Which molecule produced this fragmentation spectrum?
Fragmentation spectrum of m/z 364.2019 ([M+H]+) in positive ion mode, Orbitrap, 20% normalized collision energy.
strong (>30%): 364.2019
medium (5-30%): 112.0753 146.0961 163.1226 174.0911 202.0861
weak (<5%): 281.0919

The [M+H]+ assignment implies a neutral mass of 364.2019 - 1.0073 = 363.1946 Da.
Tolerance 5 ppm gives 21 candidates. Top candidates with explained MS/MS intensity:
C22H25N3O2 -0.1 ppm, 95%
C9H24F3N9O3 -2.2 ppm, 87%
C17H26ClN7 +2.2 ppm, 87%
C19H26FN3O3 -3.3 ppm, 95%
C15H22FN9O +4.1 ppm, 76%
Equal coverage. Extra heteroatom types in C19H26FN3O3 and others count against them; C22H25N3O2 stands (-0.1 ppm, RDBE 12).
Identify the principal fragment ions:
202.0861 C12H12NO2+, loss of C10H14N2
174.0911 C11H12NO+, loss of C11H14N2O
163.1226 C10H15N2+, loss of C12H11NO2
146.0961 C10H12N+, loss of C12H14N2O2
112.0753 C6H10NO+, loss of C16H16N2O
Fragment-to-structure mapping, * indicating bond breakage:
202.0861 *C(=O)Cc1c[nH]c2cccc(OCC)c12
174.0911 *Cc1c[nH]c2cccc(OCC)c12
163.1226 *NCC1(c2ccccn2)CCC1
146.0961 *CC1(c2ccccn2)CCC1
Everything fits CCOc1cccc2[nH]cc(CC(=O)NCC3(c4ccccn4)CCC3)c12, a C22H25N3O2 molecule.
Similar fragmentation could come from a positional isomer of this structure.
